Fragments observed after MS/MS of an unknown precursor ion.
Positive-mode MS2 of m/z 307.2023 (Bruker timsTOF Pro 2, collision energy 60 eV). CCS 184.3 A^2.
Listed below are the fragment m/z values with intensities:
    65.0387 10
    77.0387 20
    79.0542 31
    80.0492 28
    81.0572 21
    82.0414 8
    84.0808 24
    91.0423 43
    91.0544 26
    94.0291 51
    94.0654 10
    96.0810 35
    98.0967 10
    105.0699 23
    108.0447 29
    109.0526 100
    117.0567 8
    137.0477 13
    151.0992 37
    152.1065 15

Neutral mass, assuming [M+H]+: 307.2023 - 1.0073 = 306.1950 Da.
Mass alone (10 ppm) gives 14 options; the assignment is C17H26N2O3, error +2.2 ppm, RDBE 6.
Explaining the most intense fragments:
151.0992 C9H13NO+, loss of C8H14NO2
109.0526 C6H7NO+, loss of C11H20NO2
96.0810 C6H10N+, loss of C11H17NO3
94.0291 C5H4NO+, loss of C12H23NO2
91.0423 C6H5N+, loss of C11H22NO3
Substructure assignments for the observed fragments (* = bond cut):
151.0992 *c1cc(O)nc(CC(C)C)c1
96.0810 *CC1CCN(*)CC1
94.0291 *c1cc(*)nc(O)c1
The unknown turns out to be 4-[4-(methoxymethyl)piperidine-1-carbonyl]-6-(2-methylpropyl)pyridin-2-ol; its formula is C17H26N2O3 and its SMILES is COCC1CCN(C(=O)c2cc(O)nc(CC(C)C)c2)CC1.
